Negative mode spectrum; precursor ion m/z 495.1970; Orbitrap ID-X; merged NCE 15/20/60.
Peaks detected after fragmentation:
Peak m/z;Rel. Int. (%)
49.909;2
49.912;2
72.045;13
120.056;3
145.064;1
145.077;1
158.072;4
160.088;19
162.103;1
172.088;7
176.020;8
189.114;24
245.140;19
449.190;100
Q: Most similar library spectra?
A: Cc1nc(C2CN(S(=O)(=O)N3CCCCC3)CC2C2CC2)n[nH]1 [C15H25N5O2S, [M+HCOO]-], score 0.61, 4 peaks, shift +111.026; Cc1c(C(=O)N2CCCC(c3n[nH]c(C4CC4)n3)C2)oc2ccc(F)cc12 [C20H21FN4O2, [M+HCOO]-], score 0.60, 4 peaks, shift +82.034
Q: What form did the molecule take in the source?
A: [M+HCOO]-
Q: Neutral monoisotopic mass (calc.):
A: 450.1991
Q: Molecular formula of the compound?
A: C21H25F3N6O2
Q: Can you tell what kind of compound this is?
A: Pyridopyrimidines
Q: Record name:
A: Leniolisib
Q: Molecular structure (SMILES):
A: CCC(=O)N1CCC(Nc2ncnc3c2CN(c2cnc(OC)c(C(F)(F)F)c2)CC3)C1
